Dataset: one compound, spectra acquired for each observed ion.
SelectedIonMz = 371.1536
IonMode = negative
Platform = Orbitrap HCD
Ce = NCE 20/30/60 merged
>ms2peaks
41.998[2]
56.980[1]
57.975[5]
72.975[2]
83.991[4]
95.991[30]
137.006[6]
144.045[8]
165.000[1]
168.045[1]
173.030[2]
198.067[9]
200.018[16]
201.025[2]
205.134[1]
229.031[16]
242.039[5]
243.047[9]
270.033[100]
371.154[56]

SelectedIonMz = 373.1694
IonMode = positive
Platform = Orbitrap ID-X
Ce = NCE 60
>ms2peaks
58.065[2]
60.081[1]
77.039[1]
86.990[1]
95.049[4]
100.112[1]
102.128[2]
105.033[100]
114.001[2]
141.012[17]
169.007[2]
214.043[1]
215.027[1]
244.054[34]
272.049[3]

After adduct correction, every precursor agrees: 372.1609 from 371.1536 as [M-H]-; 372.1621 from 373.1694 as [M+H]+.
FORMULA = C19H24N4O2S
FRAGMENTS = from the [M+H]+ precursor, 272.049 C13H10N3O2S+, 244.054 C12H10N3OS+, 105.033 C7H5O+, 95.049 C6H7O+
SMILES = CC(C)N(C(=O)CSc1ccc(NC(=O)c2ccccc2)nn1)C(C)C
